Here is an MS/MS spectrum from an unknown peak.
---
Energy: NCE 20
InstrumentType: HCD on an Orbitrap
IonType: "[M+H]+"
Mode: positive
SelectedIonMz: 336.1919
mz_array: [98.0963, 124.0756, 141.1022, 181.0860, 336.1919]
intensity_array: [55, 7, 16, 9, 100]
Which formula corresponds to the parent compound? C17H25N3O4. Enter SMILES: COc1cc(C=NNC(=O)CN2CCCCC2)cc(OC)c1OC.
